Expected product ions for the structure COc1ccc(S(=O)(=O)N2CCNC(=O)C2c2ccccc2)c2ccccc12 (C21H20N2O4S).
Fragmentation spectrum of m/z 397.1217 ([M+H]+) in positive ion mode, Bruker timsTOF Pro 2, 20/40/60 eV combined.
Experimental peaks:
157.0653 100 C11H9O+
173.0602 97
369.1278 69 C20H21N2O3S+
221.0274 51 C11H9O3S+
175.0870 43 C10H11N2O+
147.0922 31 C9H11N2+
211.0541 28
145.0652 23 C10H9O+
CCS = 188.6
